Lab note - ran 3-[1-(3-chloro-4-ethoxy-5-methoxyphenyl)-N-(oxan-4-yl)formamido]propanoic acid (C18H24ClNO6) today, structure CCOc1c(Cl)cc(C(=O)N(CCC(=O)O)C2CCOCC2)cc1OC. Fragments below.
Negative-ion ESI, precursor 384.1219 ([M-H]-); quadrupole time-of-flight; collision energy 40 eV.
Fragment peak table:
large, >30% | 183.9925 / 312.1026
medium, 5-30% | 141.9834 / 157.0055 / 184.9978 / 226.0316 / 253.0496 / 268.0417
CCS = 200.8
